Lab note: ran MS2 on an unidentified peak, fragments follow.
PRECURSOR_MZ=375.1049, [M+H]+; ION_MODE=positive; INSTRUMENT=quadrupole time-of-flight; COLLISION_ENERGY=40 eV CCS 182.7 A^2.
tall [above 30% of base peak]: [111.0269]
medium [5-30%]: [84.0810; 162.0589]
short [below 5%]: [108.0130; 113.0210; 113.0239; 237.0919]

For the [M+H]+ case the neutral comes to 375.1049 - 1.0073 = 374.0976 Da.
150 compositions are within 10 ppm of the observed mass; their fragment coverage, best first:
C11H10F4N10O +0.3 ppm, 100%
C11H18F4N6S2 +1.5 ppm, 100%
C13H14ClF3N8 -1.6 ppm, 100%
C15H22N2O5S2 +1.6 ppm, 100%
Fragments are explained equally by C15H22N2O5S2 and C11H10F4N10O; identified formula C15H22N2O5S2 (+1.6 ppm, RDBE 6).
Assign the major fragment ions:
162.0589 C6H12NO2S+, loss of C9H11NO3S
111.0269 C6H7S+, loss of C9H16N2O5S
108.0130 C2H6NO2S+, loss of C13H17NO3S
84.0810 C5H10N+, loss of C10H13NO5S2; tetrahydropyridinium (piperidine type)
Give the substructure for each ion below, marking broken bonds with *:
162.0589 *C1CCN(S(C)(=O)=O)CC1
111.0269 *C(C)c1cccs1
84.0810 *C1CCN(*)CC1
Solution: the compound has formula C15H22N2O5S2 and SMILES CS(=O)(=O)N1CCC(N(CC(=O)O)C(=O)C(C)c2cccs2)CC1.
